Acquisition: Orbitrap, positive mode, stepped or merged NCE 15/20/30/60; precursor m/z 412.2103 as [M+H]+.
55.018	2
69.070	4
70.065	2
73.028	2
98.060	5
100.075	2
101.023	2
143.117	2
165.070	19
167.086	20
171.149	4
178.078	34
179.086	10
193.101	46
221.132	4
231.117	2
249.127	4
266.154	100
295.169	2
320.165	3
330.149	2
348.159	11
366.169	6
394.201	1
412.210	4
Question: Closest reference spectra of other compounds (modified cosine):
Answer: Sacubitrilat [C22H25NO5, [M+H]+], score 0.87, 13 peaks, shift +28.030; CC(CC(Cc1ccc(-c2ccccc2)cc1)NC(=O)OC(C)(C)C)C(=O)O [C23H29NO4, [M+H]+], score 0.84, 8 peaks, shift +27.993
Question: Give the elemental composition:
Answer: C24H29NO5
Question: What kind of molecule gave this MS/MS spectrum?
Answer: Benzenoids > Benzene and substituted derivatives > Biphenyls and derivatives
Question: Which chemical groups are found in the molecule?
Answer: carboxylic acid; ester; amide; benzene ring
Question: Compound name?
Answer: Sacubitril
Question: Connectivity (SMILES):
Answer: CCOC(=O)C(C)CC(Cc1ccc(-c2ccccc2)cc1)NC(=O)CCC(=O)O
